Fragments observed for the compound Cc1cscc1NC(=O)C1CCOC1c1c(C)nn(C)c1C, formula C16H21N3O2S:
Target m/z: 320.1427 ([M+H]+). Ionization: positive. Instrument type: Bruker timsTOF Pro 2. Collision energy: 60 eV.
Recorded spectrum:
# major (above 30% of base peak)
112.0221
# moderate (5-30%)
174.0381, 149.1073, 147.0920, 140.0170, 139.0865, 137.1078, 135.0922, 123.0923, 114.0375, 111.0923, 106.0294, 97.0111, 85.0110, 81.0577, 80.0502
CCS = 179.4
